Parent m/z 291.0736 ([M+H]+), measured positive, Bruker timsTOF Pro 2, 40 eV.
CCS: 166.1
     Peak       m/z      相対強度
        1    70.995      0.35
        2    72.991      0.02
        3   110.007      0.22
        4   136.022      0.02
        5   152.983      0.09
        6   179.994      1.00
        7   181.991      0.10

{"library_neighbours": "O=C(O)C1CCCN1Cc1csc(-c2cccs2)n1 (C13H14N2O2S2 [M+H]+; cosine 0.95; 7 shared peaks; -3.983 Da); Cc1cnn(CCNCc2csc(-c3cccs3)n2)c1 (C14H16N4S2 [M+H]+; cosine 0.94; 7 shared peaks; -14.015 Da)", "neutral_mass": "290.0660", "candidate_formulas": "C13H14N4S2 (+1.2 ppm), C12H16ClFN2OS (+2.5 ppm), C11H11N6O2P (-6.2 ppm), C14H14ClF3O (-7.6 ppm), C9H20ClO6P (-7.9 ppm); 56 CHNOPSFCl formulas within 10 ppm", "formula": "C13H14N4S2", "smiles": "c1csc(-c2nc(CNCCn3cccn3)cs2)c1", "name": "[2-(1H-pyrazol-1-yl)ethyl]({[2-(thiophen-2-yl)-1,3-thiazol-4-yl]methyl})amine"}
